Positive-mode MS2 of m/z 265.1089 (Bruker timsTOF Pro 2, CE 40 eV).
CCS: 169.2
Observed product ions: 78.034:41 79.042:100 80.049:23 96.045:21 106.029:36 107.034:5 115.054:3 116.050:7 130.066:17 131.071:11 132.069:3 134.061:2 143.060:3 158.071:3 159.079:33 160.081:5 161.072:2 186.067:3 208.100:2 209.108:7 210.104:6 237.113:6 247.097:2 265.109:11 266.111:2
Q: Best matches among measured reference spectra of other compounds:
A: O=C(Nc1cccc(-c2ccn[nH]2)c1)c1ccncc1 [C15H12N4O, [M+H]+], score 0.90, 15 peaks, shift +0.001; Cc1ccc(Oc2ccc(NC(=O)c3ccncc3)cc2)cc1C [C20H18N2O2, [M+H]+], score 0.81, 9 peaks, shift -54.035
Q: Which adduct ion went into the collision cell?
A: [M+H]+
Q: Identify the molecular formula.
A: C15H12N4O
Q: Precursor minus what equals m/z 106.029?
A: C9H9N3
Q: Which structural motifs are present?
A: amide, benzene ring, pyridine, pyrazole
Q: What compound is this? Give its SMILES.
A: O=C(Nc1ccc(-c2cc[nH]n2)cc1)c1ccncc1
